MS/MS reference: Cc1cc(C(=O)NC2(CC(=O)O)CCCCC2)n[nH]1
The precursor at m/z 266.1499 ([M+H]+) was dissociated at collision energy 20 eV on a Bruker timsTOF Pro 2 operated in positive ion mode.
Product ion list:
* 126.067; 100
* 109.040; 86
* 206.129; 18
* 123.081; 17
* 248.140; 10
* 81.071; 5
* 266.150; 3
* 95.086; 3
Ion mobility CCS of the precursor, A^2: 160.1
